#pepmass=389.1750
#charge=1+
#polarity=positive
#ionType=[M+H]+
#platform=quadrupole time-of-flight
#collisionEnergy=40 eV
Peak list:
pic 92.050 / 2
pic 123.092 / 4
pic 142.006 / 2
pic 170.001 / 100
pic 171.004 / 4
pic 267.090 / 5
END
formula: C20H25ClN4O2
fragments: 267.090 C13H16ClN2O2+; 170.001 C7H5ClNO2+; 123.092 C7H11N2+
groups: amide; methoxy; tertiary amine; pyridine; aryl chloride
smiles: COc1ncc(C(=O)N2CCCC(N(C)Cc3ccccn3)CC2)cc1Cl
